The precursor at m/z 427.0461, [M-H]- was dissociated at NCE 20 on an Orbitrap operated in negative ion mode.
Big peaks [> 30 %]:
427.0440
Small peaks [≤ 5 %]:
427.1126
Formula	C18H10F6N4S
Rdbe	13
